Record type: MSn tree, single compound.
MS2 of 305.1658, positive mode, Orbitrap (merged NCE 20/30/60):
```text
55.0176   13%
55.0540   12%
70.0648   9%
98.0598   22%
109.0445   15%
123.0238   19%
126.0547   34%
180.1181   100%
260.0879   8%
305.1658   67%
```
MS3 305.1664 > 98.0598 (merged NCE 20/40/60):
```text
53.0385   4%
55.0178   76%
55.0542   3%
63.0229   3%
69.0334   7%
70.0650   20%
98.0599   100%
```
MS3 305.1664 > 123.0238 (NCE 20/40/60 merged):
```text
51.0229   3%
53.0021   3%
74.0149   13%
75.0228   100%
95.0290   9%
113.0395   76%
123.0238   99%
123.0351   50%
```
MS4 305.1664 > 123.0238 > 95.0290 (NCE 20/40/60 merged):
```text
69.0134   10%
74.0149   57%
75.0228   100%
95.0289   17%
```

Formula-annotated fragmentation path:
C17H22FN2O2+ -(C12H14FNO)-> C5H8NO+
adduct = [M+H]+
formula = C17H21FN2O2
smiles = O=C1CC(C(=O)N2CCC(Cc3ccc(F)cc3)C2)CCN1
